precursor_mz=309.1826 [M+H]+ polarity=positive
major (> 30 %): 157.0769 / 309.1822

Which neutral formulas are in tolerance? C17H20N6 (+1.2 ppm), C11H22F2N6O2 (-6.2 ppm), C12H26FN4O2P (-7.8 ppm); 23 CHNOPSFCl formulas within 10 ppm. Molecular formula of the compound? C17H20N6. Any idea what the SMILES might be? Cc1nc2n(n1)CC(NCc1ccn(-c3ccccc3)n1)CC2. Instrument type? Bruker timsTOF Pro 2. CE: 20 eV. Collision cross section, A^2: 171.5.
